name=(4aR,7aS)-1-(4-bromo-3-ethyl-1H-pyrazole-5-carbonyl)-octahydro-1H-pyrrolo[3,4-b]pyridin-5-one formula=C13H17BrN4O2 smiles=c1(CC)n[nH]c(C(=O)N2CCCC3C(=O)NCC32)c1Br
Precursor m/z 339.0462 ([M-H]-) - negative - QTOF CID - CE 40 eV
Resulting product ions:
intense [30-100%]: 78.919 [Br-],172.972 [C5H6BrN2-],239.977 [C8H7BrN3O-],296.040 [C12H15BrN3O-]. moderate [5-30%]: 117.930,120.021,199.959 [C6H5BrN2O-],339.046 [C13H16BrN4O2-]. faint [0-5%]: 160.052.
